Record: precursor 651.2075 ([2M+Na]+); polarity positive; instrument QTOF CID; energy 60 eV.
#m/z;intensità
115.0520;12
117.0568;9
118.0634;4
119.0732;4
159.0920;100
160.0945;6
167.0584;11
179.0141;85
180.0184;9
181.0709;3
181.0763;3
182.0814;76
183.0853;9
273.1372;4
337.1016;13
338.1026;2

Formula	C17H18N2O2S
Precursor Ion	C34H36N4NaO4S2+
Groups	aniline nitrogen; sulfonamide; benzene ring; indole
Smiles	CCN(c1ccc2[nH]ccc2c1)S(=O)(=O)Cc1ccccc1
